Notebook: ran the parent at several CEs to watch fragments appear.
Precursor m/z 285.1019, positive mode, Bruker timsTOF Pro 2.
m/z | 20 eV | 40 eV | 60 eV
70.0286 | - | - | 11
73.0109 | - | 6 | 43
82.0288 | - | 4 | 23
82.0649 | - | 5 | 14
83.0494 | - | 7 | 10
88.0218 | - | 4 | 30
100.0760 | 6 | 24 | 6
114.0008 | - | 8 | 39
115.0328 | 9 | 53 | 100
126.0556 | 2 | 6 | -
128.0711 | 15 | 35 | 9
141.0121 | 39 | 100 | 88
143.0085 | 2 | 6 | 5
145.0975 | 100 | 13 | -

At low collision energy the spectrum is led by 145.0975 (C6H13N2O2+); at high energy, 115.0328 (C4H7N2S+) takes over.
Q: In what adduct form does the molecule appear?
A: [M+H]+
Q: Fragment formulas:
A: 145.0975 C6H13N2O2+; 141.0121 C5H5N2OS+; 128.0711 C6H10NO2+; 115.0328 C4H7N2S+; 100.0760 C5H10NO+; 83.0494 C5H7O+; 82.0649 C5H8N+; 82.0288 C4H4NO+
Q: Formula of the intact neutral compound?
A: C11H16N4O3S
Q: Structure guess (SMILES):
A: Cc1csc(NC(=O)NCC2CCC(C(N)=O)O2)n1
Q: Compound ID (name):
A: 5-({[(4-methyl-1,3-thiazol-2-yl)carbamoyl]amino}methyl)oxolane-2-carboxamide
